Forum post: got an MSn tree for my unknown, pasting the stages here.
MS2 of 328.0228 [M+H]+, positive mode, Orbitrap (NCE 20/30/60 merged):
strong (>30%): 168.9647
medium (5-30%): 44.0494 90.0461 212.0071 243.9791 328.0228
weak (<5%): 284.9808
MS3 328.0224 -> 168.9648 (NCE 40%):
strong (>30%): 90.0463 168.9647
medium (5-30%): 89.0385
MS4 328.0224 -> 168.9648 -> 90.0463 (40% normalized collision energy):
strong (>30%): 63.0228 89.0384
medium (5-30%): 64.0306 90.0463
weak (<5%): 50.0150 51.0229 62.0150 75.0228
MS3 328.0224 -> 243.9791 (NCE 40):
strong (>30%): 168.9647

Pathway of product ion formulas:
C11H15BrN5S+ -(C4H9N5S)-> C7H6Br+ -(Br)-> C7H6+
C11H15BrN5S+ -(C2H4N4)-> C9H11BrNS+
Formula: C11H14BrN5S. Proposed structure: Cn1nnnc1SCCNCc1ccc(Br)cc1.
